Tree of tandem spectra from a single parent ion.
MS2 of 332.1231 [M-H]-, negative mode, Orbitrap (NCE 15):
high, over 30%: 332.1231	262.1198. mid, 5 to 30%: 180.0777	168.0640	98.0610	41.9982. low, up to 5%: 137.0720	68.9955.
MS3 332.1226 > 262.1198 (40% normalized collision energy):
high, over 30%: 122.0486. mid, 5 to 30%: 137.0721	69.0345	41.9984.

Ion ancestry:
C14H17F3N3O3- -(CHF3)-> C13H16N3O3-
{"formula": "C14H18F3N3O3", "smiles": "COc1ncc(C)cc1NC(=O)N1CCC(O)(C(F)(F)F)CC1"}
